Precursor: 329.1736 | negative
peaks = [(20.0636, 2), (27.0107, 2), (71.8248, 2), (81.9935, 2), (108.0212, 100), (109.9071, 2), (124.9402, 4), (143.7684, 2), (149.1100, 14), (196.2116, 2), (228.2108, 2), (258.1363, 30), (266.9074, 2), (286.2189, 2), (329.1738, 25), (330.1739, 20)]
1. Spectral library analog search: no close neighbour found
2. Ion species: [M-H]-
3. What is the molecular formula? C16H22N6O2
4. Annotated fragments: 258.1363 C13H16N5O-, 149.1100 C9H13N2-, 108.0212 C4H2N3O-
5. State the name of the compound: N-[1-(2-carbamoylethyl)-1H-pyrazol-3-yl]-3-cyclohexyl-1H-pyrazole-5-carboxamide
6. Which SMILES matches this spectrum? NC(=O)CCn1ccc(NC(=O)c2cc(C3CCCCC3)n[nH]2)n1
7. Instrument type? Bruker timsTOF Pro 2
8. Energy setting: stepped 20/40/60 eV
9. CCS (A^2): 199.3
